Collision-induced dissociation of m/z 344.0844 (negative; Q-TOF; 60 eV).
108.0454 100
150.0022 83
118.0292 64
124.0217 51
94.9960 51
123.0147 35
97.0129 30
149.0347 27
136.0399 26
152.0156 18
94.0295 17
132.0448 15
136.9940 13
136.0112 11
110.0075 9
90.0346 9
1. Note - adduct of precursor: [M-H]-
2. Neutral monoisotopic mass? 345.0914
3. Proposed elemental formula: C14H20ClN3O3S
4. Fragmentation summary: 150.0022 C7H4NOS-; 124.0217 C6H6NS-; 108.0454 C6H6NO-
5. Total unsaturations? 6
6. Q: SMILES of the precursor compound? O=C(CNC(=O)Cc1ccc(Cl)s1)NCCN1CCOCC1
